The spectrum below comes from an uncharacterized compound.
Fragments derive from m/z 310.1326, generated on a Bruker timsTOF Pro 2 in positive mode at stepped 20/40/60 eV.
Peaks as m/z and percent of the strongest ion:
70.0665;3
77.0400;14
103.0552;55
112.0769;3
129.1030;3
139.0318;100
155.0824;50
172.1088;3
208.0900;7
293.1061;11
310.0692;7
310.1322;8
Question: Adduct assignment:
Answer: [M+H]+
Question: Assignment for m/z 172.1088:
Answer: C7H14N3O2+
Question: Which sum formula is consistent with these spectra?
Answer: C15H20ClN3O2
Question: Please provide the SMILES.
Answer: CC(c1ccccc1Cl)N(CCC(=O)NC(N)=O)C1CC1
